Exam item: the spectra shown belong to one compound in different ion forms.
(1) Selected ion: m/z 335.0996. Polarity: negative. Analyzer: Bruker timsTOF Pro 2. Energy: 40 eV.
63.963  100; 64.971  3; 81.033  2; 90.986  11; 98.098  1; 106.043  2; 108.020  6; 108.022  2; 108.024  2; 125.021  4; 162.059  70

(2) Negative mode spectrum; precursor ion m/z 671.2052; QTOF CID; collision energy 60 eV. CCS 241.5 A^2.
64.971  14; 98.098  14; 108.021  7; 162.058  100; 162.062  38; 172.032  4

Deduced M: 336.1069 from 335.0996 as [M-H]-, 336.1062 from 671.2052 as [2M-H]-.
Formula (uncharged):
C12H18F2N4O3S
Top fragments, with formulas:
from the [M-H]- precursor, 162.059 C6H12NO2S-, 108.020 C4H2N3O-, 90.986 C2H3O2S-, 64.971 HO2S-, 63.963 O2S-
Which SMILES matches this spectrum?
CC1CN(C(=O)Nc2cnn(CC(F)F)c2)CCS(=O)(=O)C1
